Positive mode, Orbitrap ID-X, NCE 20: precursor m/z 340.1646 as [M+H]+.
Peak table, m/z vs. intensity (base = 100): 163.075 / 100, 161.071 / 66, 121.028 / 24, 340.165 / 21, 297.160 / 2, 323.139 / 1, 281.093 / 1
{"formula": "C19H21N3O3", "smiles": "CC(C)Oc1ccc(C(=O)NCc2cc(-c3ccco3)n(C)n2)cc1"}
